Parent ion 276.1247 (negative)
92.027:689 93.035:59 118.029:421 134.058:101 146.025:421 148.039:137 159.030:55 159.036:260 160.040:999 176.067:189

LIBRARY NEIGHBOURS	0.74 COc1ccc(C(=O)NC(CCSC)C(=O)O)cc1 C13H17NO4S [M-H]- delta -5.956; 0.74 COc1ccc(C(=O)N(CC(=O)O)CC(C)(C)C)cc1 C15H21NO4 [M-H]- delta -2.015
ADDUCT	[M-H]-
FORMULA	C15H19NO4
FRAGMENTS	160.040 C9H6NO2-; 118.029 C7H4NO-; 92.027 C6H4O-
SMILES	CC(C(=O)O)N(C)C(=O)c1ccc(OCC2CC2)cc1
NAME	2-{1-[4-(cyclopropylmethoxy)phenyl]-N-methylformamido}propanoic acid
INSTRUMENT	Bruker timsTOF Pro 2
COLLISION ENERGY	60 eV
CCS	177.5
